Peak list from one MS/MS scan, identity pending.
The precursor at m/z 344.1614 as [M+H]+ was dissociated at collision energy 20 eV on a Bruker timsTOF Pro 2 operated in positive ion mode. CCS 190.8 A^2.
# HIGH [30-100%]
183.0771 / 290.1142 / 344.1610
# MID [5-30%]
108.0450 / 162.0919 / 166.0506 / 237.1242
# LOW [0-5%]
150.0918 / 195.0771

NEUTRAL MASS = 343.1532
PRECURSOR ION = C18H22N3O4+
FRAGMENTS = 290.1142 C14H16N3O4+; 183.0771 C8H11N2O3+; 166.0506 C8H8NO3+; 162.0919 C10H12NO+; 108.0450 C6H6NO+
FORMULA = C18H21N3O4
RDBE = 10
GROUPS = amide, pyridine
SMILES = O=C(NCc1ccc(OCC2CC2)nc1)c1ncoc1C1CCCO1
